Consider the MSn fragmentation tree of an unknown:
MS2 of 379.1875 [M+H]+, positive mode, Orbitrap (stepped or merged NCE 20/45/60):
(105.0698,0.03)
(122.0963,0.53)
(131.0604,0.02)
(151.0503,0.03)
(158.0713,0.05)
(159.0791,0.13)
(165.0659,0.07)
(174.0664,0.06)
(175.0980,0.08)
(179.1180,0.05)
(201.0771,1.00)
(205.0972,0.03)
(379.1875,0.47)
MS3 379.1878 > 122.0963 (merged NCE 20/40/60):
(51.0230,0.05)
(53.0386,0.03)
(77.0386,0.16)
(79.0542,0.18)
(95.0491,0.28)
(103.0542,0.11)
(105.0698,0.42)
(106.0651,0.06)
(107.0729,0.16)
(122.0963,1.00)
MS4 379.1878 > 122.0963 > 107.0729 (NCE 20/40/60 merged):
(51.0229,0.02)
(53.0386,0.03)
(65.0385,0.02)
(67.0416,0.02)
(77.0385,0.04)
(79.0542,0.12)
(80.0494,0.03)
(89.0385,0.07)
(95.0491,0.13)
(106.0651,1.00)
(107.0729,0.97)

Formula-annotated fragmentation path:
C20H23N6O2+ -(C12H11N5O2)-> C8H12N+ -(CH3)-> C7H9N+
{"formula": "C20H22N6O2", "smiles": "Cc1cccc(C)c1NC(=O)CNC(=O)NCc1ccnc(-n2ccnc2)c1"}
